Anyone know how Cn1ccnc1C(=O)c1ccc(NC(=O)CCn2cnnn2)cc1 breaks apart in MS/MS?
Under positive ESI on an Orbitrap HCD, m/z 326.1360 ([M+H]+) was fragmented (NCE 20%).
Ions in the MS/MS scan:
S [> 30 %]: m/z 127.0497, 202.0970, 298.1296, 326.1357
M [5–30 %]: m/z 83.0599, 130.0647, 172.0866, 216.0763, 227.0923, 228.0763, 256.1083
